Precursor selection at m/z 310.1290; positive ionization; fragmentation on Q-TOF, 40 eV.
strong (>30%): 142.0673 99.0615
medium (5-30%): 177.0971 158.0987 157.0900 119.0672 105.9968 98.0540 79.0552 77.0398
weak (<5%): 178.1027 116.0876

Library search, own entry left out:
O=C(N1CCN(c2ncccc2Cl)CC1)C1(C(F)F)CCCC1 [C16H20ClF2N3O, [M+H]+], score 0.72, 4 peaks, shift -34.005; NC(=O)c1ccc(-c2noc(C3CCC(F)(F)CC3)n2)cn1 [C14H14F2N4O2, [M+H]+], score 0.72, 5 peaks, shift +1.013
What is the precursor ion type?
[M+H]+
Candidate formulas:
C12H20FNO7 (-2.1 ppm), C13H21F2NO3S (+2.3 ppm), C9H20N5O5P (+4.9 ppm), C14H14F3N5 (+5.2 ppm); 29 CHNOPSFCl formulas within 10 ppm
Assigned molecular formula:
C13H21F2NO3S
Moieties:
amide, sulfone
Structure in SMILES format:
O=C(CS(=O)(=O)C1CCCC1)NC1CCC(F)(F)CC1
